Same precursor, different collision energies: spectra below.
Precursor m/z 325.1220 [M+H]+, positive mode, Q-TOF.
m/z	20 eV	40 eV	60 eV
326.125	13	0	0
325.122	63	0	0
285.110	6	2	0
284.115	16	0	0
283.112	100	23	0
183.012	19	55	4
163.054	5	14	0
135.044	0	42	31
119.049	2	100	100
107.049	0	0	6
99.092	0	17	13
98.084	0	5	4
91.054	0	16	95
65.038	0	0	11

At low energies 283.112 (C13H19N2O3S+) dominates the spectrum; 119.049 (C8H7O+) does so at high energies.
FRAGMENTS: 283.112 C13H19N2O3S+, 183.012 C8H7O3S+, 119.049 C8H7O+, 99.092 C5H11N2+, 91.054 C7H7+, 65.038 C5H5+
FORMULA: C15H20N2O4S
SMILES: CC(=O)N1CCCN(S(=O)(=O)c2ccc3c(c2)CCO3)CC1
